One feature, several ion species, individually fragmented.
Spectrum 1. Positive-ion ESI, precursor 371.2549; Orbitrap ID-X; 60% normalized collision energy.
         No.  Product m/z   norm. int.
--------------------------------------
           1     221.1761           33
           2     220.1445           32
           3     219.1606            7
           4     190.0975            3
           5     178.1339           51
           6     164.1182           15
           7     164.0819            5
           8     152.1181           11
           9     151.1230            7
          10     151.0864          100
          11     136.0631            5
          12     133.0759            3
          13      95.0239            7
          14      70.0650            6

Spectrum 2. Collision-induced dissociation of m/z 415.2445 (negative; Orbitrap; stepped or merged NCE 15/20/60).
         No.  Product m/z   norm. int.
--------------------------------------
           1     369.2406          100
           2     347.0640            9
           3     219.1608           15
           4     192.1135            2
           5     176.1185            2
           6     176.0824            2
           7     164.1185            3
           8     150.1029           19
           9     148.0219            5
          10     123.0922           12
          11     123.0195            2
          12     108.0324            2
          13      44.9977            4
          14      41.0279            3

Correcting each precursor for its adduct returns 370.2476 from 371.2549 as [M+H]+; 370.2463 from 415.2445 as [M+HCOO]-.
formula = C20H30N6O
fragments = from the [M+HCOO]- precursor, 369.2406 C20H29N6O-; 219.1608 C12H19N4-; 164.1185 C9H14N3-; 150.1029 C8H12N3-; 123.0922 C7H11N2-
smiles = Cc1cc(N2CCN(C(=O)c3cn[nH]c3C(C)(C)C)CC2)nc(C(C)C)n1
